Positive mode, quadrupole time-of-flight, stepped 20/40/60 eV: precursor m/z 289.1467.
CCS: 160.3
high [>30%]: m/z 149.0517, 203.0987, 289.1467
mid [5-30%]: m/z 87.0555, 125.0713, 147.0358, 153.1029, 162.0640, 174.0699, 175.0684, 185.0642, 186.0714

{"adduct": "[M+H]+", "formula": "C15H17FN4O", "fragments": "203.0987 C12H12FN2+, 186.0714 C12H9FN+, 149.0517 C8H6FN2+", "smiles": "N#Cc1c(F)cccc1N1CCC(N2CCNC2=O)CC1"}
